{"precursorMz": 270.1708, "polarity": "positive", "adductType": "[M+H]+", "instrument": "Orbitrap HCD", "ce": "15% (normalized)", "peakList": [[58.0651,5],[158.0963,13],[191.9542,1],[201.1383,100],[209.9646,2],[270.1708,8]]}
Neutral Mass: 269.1640
Formula: C15H19N5
Diagnostic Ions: 58.0651 = dimethyliminium
Smiles: CN(C)CCc1c[nH]c2ccc(Cn3cncn3)cc12
Name: rizatriptan
